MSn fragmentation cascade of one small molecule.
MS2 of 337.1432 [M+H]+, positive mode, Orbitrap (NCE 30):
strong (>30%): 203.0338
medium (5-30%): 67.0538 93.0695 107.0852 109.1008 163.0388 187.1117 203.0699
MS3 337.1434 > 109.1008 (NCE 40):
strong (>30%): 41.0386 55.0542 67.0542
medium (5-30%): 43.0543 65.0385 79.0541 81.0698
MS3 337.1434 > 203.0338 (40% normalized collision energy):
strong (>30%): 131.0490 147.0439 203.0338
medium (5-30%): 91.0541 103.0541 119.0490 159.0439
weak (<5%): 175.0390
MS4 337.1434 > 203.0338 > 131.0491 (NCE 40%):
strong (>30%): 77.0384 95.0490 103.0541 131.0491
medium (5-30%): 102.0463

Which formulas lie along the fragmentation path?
C21H21O4+ -(C13H8O4)-> C8H13+
C21H21O4+ -(C10H14)-> C11H7O4+
1. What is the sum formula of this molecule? C21H20O4
2. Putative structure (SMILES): C=C(C)C=CCC(C)=CCOc1c2ccoc2cc2oc(=O)ccc12
3. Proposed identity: Anhydronotoptol
4. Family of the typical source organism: Apiaceae
